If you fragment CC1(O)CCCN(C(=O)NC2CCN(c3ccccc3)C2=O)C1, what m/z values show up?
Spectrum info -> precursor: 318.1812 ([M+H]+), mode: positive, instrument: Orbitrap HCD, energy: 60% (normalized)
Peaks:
56.0493 (rel. 9) [C3H6N+]  70.0648 (rel. 26) [C4H8N+]  98.0962 (rel. 100) [C6H12N+]  104.0492 (rel. 9) [C7H6N+]  106.0649 (rel. 36) [C7H8N+]  132.0443 (rel. 9) [C8H6NO+]  132.0807 (rel. 12) [C9H10N+]  160.0757 (rel. 23) [C10H10NO+]
